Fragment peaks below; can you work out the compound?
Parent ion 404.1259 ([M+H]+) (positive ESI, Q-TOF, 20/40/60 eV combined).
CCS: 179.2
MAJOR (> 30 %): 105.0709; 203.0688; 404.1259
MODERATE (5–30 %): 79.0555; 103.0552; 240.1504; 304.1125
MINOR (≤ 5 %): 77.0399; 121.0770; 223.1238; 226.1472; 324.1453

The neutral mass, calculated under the [M+H]+ assumption, is 404.1259 - 1.0073 = 403.1186 Da.
Elemental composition C17H20F3N3O3S (+2.2 ppm, RDBE 8), picked from 159 formulas within 10 ppm.
Peak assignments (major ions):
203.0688 C10H10F3O+, loss of C7H11N3O2S
77.0399 C3H6FO+, loss of C14H15F2N3O2S
Q: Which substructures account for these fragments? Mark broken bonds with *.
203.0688 *Cc1cccc(COCC(F)(F)F)c1
Final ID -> O=S(=O)(NCc1cccc(COCC(F)(F)F)c1)c1cn2c(n1)CCCC2 | C17H20F3N3O3S
